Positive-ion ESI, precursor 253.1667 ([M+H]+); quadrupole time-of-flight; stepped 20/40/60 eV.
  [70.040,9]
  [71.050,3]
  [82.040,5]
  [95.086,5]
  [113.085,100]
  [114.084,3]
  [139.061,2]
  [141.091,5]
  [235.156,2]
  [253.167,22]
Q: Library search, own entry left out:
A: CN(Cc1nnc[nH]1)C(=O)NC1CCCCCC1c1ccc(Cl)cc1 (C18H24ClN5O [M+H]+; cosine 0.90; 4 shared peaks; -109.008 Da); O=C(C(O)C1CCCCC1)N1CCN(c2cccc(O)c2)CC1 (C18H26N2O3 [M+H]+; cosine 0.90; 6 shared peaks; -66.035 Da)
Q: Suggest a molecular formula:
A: C12H20N4O2
Q: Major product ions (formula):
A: 141.091 C8H13O2+; 113.085 C6H11NO+; 95.086 C7H11+; 82.040 C3H4N3+; 71.050 C4H7O+; 70.040 C2H4N3+
Q: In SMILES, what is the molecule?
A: CCC1OCCCC1C(=O)N(C)Cc1nnc[nH]1
